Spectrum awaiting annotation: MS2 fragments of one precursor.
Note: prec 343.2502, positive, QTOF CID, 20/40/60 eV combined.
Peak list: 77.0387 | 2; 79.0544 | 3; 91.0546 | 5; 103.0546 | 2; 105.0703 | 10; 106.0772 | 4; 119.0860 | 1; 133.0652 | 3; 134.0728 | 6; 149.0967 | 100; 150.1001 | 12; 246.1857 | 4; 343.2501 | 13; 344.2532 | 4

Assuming [M+H]+, what neutral mass results? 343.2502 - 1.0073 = 342.2429 Da.
Accurate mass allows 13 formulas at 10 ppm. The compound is C20H30N4O (+2.8 ppm, 8 rings plus double bonds).
My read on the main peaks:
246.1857 C16H24NO+, loss of C4H7N3
149.0967 C10H13O+, loss of C10H18N4
134.0728 C7H8N3+, loss of C13H23NO
105.0703 C8H9+, loss of C12H22N4O
91.0546 C7H7+, loss of C13H24N4O; benzyl/tropylium
The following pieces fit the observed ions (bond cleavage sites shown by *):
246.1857 *CC1CCCN(Cc2cc(C)c(OC)c(C)c2)C1
149.0967 *Cc1cc(C)c(OC)c(C)c1
105.0703 *c1cc(C)c(*)c(C)c1
Hence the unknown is COc1c(C)cc(CN2CCCC(Cn3nc(C)nc3C)C2)cc1C, corresponding to C20H30N4O.
